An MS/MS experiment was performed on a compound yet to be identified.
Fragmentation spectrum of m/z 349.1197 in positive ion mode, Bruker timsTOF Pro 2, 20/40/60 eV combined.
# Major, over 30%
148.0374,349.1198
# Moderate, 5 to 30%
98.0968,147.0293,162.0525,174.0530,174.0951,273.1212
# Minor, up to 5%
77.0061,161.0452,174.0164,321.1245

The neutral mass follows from [M+H]+ as 349.1197 - 1.0073 = 348.1124 Da.
Considering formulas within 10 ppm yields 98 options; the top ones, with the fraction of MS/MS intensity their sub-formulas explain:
C8H19F3N8S2 -0.6 ppm, 97%
C10H25N2O7PS +1.2 ppm, 100%
C15H19F3N2O2S +1.4 ppm, 100%
C13H16N8O2S +2.1 ppm, 100%
C11H21N6O3PS -2.7 ppm, 100%
Explained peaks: C15H19F3N2O2S ties C13H16N8O2S. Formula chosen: C15H19F3N2O2S (+1.4 ppm, RDBE 6).
Product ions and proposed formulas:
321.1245 C14H20F3N2OS+, loss of carbon monoxide (CO)
273.1212 C13H16F3N2O+, loss of C2H4OS
174.0951 C8H16NOS+, loss of C7H4F3NO
148.0374 C6H5F3N+, loss of C9H15NO2S
98.0968 C6H12N+, loss of C9H8F3NO2S
Explained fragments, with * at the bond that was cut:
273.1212 *N(CC(*)(CC)CC)C(=O)c1ccncc1C(F)(F)F
174.0951 *N1CCS(=O)C(CC)(CC)C1
148.0374 *c1ccncc1C(F)(F)F
The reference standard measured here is 2,2-diethyl-4-[3-(trifluoromethyl)pyridine-4-carbonyl]-1lambda4-thiomorpholin-1-one, C15H19F3N2O2S, CCC1(CC)CN(C(=O)c2ccncc2C(F)(F)F)CCS1=O.
